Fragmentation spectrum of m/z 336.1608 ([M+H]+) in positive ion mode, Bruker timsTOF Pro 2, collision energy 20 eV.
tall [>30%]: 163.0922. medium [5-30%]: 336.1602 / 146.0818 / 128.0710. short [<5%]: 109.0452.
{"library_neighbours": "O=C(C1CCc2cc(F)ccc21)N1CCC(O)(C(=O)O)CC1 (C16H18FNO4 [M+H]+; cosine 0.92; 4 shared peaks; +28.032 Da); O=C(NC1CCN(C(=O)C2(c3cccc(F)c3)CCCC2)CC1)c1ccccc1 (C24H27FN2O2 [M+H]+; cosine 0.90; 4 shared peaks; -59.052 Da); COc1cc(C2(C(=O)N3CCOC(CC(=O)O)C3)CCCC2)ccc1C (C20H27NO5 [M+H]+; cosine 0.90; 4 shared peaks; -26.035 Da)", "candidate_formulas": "C18H22FNO4 (+0.7 ppm), C8H20F3N7O4 (+1.9 ppm), C8H21ClF3N9 (-7.6 ppm); 40 CHNOPSFCl formulas within 10 ppm", "formula": "C18H22FNO4", "fragments": "163.0922 C11H12F+; 146.0818 C6H12NO3+; 128.0710 C6H10NO2+; 109.0452 C7H6F+", "diagnostic_ions": "109.0452 = fluorobenzyl", "groups": "carboxylic acid, amide, benzene ring, morpholine, aryl fluoride", "smiles": "O=C(O)CC1CN(C(=O)C2(c3cccc(F)c3)CCCC2)CCO1"}
